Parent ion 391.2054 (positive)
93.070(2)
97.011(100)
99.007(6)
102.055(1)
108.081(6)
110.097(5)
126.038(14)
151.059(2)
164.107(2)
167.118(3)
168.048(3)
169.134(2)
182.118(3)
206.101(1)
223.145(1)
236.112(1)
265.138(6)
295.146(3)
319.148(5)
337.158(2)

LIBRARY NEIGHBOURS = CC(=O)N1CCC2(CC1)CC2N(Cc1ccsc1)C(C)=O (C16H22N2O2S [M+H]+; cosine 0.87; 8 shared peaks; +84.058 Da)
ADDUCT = [M+H]+
NEUTRAL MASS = 390.1977
FORMULA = C21H30N2O3S
FRAGMENTS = 126.038 C6H8NS+; 108.081 C7H10N+; 97.011 C5H5S+
RDBE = 8
SMILES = CC(=O)N(Cc1ccsc1)C1CC12CCN(C(=O)CCOCC1CC1)CC2
INSTRUMENT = Bruker timsTOF Pro 2
COLLISION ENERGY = 40 eV
CCS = 196.9
